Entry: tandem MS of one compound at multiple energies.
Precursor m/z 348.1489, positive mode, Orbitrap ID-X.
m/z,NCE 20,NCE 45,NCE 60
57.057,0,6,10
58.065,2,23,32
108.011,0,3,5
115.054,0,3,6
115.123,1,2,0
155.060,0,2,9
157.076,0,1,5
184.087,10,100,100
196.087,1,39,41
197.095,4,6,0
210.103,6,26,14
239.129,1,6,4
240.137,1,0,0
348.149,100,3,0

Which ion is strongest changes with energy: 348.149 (C16H22N5O2S+) at the low end, 184.087 (C11H10N3+) at the high end.
1. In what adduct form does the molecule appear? [M+H]+
2. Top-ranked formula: C16H21N5O2S
3. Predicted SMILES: CN(C)S(=O)(=O)N(C)C1CN(c2ccc(-c3ccccc3)nn2)C1
